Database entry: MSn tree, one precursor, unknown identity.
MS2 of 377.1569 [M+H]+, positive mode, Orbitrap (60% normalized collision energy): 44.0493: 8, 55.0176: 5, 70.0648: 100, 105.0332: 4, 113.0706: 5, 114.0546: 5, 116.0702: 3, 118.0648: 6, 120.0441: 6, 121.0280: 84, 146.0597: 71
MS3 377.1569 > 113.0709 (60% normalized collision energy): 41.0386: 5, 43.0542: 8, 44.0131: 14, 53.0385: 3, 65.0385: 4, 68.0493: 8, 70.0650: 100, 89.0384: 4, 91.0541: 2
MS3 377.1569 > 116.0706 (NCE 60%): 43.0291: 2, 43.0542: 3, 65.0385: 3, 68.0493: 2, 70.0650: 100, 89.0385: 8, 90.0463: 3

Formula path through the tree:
C16H21N6O5+ -(C11H12N4O4)-> C5H9N2O+
C16H21N6O5+ -(C11H11N5O3)-> C5H10NO2+
Composition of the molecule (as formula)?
C16H20N6O5
Propose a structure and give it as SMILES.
N(C(=O)C(C)n1nnc2ccccc2c1=O)C(CCCNC(N)=O)C(=O)O
